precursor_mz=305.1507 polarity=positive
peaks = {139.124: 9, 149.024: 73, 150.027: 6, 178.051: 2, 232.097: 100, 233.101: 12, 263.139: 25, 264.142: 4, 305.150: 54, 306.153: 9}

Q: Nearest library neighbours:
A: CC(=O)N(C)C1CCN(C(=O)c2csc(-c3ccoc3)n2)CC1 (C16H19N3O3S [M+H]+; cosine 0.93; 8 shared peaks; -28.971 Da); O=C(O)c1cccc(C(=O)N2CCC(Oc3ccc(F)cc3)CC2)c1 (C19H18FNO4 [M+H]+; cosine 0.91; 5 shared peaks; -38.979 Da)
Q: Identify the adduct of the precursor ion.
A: [M+H]+
Q: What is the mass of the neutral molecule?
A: 304.1423
Q: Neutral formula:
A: C16H20N2O4
Q: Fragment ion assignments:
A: 263.139 C14H19N2O3+; 232.097 C13H14NO3+; 149.024 C8H5O3+; 139.124 C8H15N2+
Q: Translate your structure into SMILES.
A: CC(=O)N(C)C1CCN(C(=O)c2ccc(C(=O)O)cc2)CC1
Q: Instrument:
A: Bruker timsTOF Pro 2
Q: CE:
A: 20 eV
